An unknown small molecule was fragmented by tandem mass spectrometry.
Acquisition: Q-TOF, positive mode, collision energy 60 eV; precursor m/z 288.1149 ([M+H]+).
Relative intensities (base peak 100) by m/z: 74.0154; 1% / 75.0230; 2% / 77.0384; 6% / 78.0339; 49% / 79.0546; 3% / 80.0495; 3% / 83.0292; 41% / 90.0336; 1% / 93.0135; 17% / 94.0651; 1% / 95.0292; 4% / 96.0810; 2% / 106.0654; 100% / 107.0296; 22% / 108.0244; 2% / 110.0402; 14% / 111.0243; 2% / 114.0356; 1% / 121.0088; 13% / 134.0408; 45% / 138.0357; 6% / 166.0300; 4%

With [M+H]+ as the ion type, we get M = 288.1149 - 1.0073 = 287.1076.
formula_candidates=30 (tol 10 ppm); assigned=C15H14FN3O2; error=+2.2 ppm; rdbe=10
Observed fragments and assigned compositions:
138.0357 C7H5FNO+, loss of C8H10N2O
134.0408 C8H5FN+, loss of C7H10N2O2
121.0088 C7H2FO+, loss of C8H13N3O
110.0402 C6H5FN+, loss of C9H10N2O2
107.0296 C7H4F+, loss of C8H11N3O2
106.0654 C7H8N+, loss of C8H7FN2O2
93.0135 C6H2F+, loss of C9H13N3O2
78.0339 C5H4N+, loss of C10H11FN2O2
77.0384 C6H5+, loss of C9H10FN3O2; phenyl
Cleavage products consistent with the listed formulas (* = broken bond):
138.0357 *c1cc(F)cc(C(N)=O)c1
106.0654 *CCc1ccccn1
93.0135 *c1cc(*)cc(F)c1
78.0339 *c1ccccn1
Final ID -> NC(=O)c1cc(F)cc(C(=O)NCCc2ccccn2)c1 | C15H14FN3O2
